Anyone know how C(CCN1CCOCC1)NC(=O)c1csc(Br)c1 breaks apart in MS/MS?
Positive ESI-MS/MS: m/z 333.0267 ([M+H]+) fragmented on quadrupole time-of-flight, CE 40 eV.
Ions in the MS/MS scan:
- tall, 30-100%: 188.9006 [C5H2BrOS+]; 245.9586 [C8H9BrNOS+]
- medium, 5-30%: 217.9278 [C6H5BrNOS+]
